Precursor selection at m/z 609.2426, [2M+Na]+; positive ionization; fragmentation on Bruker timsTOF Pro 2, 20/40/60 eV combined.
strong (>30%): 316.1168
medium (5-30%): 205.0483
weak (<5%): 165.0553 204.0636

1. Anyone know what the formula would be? C15H19NO5
2. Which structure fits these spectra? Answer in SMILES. COc1ccc(C(=O)NC2(C(=O)O)CCCC2)c(OC)c1
